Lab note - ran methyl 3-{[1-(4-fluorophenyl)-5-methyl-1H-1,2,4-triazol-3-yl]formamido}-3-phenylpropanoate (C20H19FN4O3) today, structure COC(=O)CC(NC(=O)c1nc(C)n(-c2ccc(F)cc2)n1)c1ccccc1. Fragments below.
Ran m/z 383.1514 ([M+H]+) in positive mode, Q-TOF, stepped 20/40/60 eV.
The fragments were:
over 30%	121.0653, 204.0573, 221.0840
5 to 30%	77.0386, 91.0547, 131.0497, 135.0358, 309.1156
up to 5%	83.0293, 93.0701, 95.0296, 103.0547, 351.1256, 383.1513
CCS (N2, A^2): 195.5
